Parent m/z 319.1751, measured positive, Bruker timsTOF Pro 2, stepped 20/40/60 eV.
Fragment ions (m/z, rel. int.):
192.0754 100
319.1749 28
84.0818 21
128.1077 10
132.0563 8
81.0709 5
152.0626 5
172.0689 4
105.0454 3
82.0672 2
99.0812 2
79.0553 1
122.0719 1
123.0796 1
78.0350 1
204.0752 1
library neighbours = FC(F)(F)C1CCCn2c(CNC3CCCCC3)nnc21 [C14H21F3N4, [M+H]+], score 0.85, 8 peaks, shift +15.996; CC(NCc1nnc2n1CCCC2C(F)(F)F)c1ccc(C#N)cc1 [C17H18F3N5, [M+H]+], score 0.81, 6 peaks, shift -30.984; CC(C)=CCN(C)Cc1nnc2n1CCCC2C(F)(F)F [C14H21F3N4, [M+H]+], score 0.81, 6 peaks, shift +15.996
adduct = [M+H]+
candidate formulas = C10H23N8O2P (-1.1 ppm), C14H21F3N4O (+3.4 ppm), C11H25F3N4OS (-7.2 ppm); 26 CHNOPSFCl formulas within 10 ppm
formula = C14H21F3N4O
fragments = 192.0754 C7H9F3N3+, 128.1077 C7H14NO+, 84.0818 C5H10N+
smiles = FC(F)(F)C1CCCn2c(CNC3CCCOCC3)nnc21
